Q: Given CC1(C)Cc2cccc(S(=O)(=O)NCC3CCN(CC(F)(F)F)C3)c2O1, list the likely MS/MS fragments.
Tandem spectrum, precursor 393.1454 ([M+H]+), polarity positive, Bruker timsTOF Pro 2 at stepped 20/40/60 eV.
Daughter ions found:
+ [below 5%]: 245.057 193.033 164.070 163.077 152.069 132.058 131.050 117.071. ++ [5-30%]: 211.044 183.111 166.085 147.081 146.074 119.087 91.055. +++ [above 30% of base peak]: 393.147.
